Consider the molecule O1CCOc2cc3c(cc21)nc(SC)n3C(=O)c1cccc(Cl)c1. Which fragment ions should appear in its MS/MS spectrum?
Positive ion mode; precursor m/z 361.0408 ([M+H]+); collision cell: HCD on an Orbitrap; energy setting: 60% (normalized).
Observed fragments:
ABUNDANT, >30%: m/z 129.010 / 138.994 [C7H4ClO+] / 139.005
LOW ABUNDANCE, <5%: m/z 86.999 / 110.999 [C6H4Cl+] / 111.044
